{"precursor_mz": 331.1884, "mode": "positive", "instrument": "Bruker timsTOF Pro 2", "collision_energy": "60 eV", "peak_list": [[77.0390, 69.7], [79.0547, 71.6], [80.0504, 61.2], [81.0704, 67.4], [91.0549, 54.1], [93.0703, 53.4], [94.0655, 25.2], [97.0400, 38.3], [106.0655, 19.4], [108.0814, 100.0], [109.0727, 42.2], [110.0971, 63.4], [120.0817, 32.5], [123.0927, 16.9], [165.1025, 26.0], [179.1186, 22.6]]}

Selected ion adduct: [M+H]+. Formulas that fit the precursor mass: C16H22N6O2 (+2.1 ppm), C12H27FN2O7 (+2.7 ppm), C10H24F2N6O4 (-4.8 ppm), C14H21F3N6 (+9.5 ppm); 37 CHNOPSFCl formulas within 10 ppm. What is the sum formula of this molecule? C16H22N6O2. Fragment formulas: 108.0814 C7H10N+; 81.0704 C6H9+; 79.0547 C6H7+. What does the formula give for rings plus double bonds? 9. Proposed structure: CCc1nnc(C23CCCC2CN(C(=O)c2cnnn2CC)C3)o1.
